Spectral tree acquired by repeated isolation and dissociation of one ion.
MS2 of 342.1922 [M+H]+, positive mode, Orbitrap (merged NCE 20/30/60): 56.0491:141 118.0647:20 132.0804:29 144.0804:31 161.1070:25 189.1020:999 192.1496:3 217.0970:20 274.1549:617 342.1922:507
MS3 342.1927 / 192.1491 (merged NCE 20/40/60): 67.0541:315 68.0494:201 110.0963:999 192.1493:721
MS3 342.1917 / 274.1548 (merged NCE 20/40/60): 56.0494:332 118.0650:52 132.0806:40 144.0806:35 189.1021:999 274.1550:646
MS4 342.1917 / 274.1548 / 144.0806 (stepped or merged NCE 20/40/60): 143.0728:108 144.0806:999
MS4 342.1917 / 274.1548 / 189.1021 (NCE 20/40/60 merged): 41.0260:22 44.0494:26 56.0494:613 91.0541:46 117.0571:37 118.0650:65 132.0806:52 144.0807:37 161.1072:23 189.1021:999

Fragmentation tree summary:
C18H24N5O2+, minus C7H6N2O2 gives C11H18N3+
C18H24N5O2+, minus C3H4N2 gives C15H20N3O2+, minus C5H10N2O2 gives C10H10N+
C18H24N5O2+, minus C3H4N2 gives C15H20N3O2+, minus C4H7NO gives C11H13N2O+
- Deduce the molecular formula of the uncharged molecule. C18H23N5O2
- In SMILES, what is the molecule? Cc1ccc(N2CCN(CC(=O)NCCCn3ccnc3)C2=O)cc1
